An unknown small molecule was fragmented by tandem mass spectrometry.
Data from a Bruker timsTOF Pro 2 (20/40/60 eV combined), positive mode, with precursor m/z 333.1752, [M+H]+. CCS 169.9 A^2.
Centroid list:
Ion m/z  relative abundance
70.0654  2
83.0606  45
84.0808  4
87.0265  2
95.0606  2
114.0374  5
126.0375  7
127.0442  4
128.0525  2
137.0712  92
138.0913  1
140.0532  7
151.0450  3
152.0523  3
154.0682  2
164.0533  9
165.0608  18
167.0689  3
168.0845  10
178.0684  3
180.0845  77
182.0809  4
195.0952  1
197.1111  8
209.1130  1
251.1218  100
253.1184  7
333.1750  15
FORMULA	C17H24N4OS
SMILES	Cc1cnn(CCC(=O)N2CCCC(c3nc(C)c(C)s3)C2)c1
